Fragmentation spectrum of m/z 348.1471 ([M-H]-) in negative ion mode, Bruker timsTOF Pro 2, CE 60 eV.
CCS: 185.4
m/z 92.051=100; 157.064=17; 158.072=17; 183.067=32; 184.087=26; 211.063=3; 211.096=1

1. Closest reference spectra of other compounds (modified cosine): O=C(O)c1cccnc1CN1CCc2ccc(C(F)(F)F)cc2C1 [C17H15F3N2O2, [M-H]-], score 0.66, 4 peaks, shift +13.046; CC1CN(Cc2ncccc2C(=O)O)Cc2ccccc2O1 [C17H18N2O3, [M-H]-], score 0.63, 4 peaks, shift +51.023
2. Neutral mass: 349.1539
3. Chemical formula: C19H19N5O2
4. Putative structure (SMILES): Cc1nc(-c2cccc(C(=O)NC(C)C(=O)Nc3ccccc3)c2)n[nH]1
